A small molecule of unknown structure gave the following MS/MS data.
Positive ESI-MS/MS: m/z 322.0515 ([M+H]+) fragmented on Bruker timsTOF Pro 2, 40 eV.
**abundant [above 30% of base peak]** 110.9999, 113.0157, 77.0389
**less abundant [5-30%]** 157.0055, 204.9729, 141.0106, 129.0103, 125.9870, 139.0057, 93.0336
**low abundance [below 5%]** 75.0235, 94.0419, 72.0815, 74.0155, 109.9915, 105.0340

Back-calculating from [M+H]+, 322.0515 - 1.0073 yields a neutral mass of 321.0442 Da.
84 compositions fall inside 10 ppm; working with C12H16ClNO5S (+1.4 ppm; RDBE 5).
Peak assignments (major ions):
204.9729 C7H6ClO3S+, loss of C5H11NO2
141.0106 C7H6ClO+, loss of C5H11NO4S
113.0157 C6H6Cl+, loss of C6H11NO5S
110.9999 C6H4Cl+, loss of C6H13NO5S
77.0389 C6H5+, loss of C6H12ClNO5S; phenyl
Top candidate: 2-(N-propyl-5-chloro-2-methoxybenzenesulfonamido)acetic acid, C12H16ClNO5S, SMILES C(=O)(O)CN(CCC)S(=O)(=O)c1cc(Cl)ccc1OC
